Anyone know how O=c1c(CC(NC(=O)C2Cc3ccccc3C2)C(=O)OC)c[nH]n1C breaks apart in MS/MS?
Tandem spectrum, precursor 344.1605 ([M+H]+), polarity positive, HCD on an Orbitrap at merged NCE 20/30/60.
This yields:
+++, > 30 %: 200.1029 [C8H14N3O3+]; 140.0815 [C6H10N3O+]; 117.0695 [C9H9+]
++, 5–30 %: 344.1600 [C18H22N3O4+]; 312.1353; 284.1399 [C16H18N3O2+]; 257.0899; 183.0764 [C8H11N2O3+]; 151.0498 [C7H7N2O2+]; 123.0549 [C6H7N2O+]; 83.0600 [C4H7N2+]
